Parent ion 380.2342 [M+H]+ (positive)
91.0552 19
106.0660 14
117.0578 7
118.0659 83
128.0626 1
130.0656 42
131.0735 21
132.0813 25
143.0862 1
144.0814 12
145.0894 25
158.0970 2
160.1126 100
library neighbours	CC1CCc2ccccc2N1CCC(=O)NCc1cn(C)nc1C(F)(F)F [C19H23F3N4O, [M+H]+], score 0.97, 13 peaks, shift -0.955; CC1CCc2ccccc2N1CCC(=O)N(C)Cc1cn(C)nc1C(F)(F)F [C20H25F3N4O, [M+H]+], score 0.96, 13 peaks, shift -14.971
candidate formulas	C23H29N3O2 (+2.5 ppm), C18H30ClN7 (+4.8 ppm), C13H33N9S2 (-8.2 ppm); 35 CHNOPSFCl formulas within 10 ppm
formula	C23H29N3O2
smiles	N(CC)C(=O)c1ccc(CNC(=O)CCN2c3ccccc3CCC2C)cc1
instrument	Bruker timsTOF Pro 2
collision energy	60 eV
ccs	193.7
